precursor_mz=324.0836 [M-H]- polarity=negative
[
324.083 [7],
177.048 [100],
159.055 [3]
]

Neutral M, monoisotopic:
325.0919
Formulas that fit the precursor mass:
C10H19ClF3NO5 (+1.5 ppm), C11H15ClF3N5O (-2.6 ppm), C14H19N3O2S2 (-3.1 ppm), C14H11N7O3 (-4.5 ppm); 29 CHNOPSFCl formulas within 5 ppm
What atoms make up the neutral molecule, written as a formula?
C14H19N3O2S2
Molecular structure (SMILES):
Cc1nn(CCNS(=O)(=O)C2CC2)c(C)c1-c1cccs1
Which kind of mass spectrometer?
Orbitrap ID-X
CE:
30% (normalized)
